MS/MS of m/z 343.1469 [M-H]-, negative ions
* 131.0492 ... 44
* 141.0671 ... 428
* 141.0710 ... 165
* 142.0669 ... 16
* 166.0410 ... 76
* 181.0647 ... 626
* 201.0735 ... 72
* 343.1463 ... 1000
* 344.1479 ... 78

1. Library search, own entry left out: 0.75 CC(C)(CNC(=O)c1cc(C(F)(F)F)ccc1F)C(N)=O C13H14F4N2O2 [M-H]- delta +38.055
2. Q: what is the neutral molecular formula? C19H21FN2O3
3. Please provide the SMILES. COc1ccc(-c2ccc(C(=O)NCC(C)(C)C(N)=O)c(F)c2)cc1
4. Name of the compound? 3-({3-fluoro-4'-methoxy-[1,1'-biphenyl]-4-yl}formamido)-2,2-dimethylpropanamide
5. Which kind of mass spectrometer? Bruker timsTOF Pro 2
6. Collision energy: 20/40/60 eV combined
7. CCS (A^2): 192.7
